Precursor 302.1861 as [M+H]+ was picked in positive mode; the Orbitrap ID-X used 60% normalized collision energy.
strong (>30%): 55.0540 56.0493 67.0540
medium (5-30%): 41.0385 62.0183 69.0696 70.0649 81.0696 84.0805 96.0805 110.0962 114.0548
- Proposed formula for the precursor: C17H24N3O2+
- Propose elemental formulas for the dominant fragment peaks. 67.0540 C5H7+, 56.0493 C3H6N+, 55.0540 C4H7+
- Diagnostic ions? 84.0805 = tetrahydropyridinium (piperidine type)
- Which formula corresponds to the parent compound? C17H23N3O2
- How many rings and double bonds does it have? 8
- Structure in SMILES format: CCC1(CO)CCN(c2nc(-c3ccc(C)cc3)no2)CC1
